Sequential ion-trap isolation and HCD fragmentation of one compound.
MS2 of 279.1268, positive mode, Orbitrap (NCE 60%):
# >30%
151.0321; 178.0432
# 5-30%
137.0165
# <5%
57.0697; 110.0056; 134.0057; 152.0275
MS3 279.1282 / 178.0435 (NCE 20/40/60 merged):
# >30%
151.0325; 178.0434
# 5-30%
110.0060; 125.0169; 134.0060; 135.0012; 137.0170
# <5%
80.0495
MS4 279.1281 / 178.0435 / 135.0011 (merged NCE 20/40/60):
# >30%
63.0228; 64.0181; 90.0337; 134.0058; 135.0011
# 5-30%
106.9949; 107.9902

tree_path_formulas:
C13H19N4OS+, minus C5H11NO gives C8H8N3S+, minus C2H5N gives C6H3N2S+
1. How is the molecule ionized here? [M+H]+
2. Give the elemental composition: C13H18N4OS
3. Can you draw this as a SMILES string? CC(Nc1ncnc2ccsc12)C(=O)NC(C)(C)C
